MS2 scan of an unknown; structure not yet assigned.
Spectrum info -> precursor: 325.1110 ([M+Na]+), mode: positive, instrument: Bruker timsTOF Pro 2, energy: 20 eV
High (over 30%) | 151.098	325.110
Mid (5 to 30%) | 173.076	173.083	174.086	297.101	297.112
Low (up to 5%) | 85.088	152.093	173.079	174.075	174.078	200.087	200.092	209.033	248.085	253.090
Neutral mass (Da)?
302.1215
Formula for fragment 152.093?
C6H10N5+
Assigned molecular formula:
C10H13F3N8
Which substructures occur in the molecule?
tertiary amine, pyrrolidine, trifluoromethyl
Which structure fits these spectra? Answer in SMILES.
FC(F)(F)Cn1nnnc1CN1CCCC1c1ncn[nH]1
